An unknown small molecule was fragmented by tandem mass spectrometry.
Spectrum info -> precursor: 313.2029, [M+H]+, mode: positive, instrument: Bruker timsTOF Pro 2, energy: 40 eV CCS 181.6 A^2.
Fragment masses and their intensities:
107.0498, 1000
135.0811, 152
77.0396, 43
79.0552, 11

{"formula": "C18H24N4O", "smiles": "CCOc1ccc(CN2CCN(c3ccc(C)nn3)CC2)cc1"}
